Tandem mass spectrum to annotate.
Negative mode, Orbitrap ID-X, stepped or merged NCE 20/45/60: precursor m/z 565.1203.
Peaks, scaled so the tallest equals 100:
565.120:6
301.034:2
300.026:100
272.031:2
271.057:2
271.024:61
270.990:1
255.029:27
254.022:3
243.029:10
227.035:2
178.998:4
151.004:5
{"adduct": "[M-H]-", "formula": "C25H26O15", "np_class": "Shikimates and Phenylpropanoids > Flavonoids > Flavonols", "smiles": "O=c1c(OC2OC(CO)C(O)C2OC2OCC(O)C(O)C2O)c(-c2ccc(O)c(O)c2)oc2cc(O)cc(O)c12", "name": "Quercetin 3-xylosyl-(1->2)-alpha-L-arabinofuranoside", "reported_from": "Persoonia gunnii, Cenarrhenes nitida, Bellendena montana, Andromeda polifolia"}
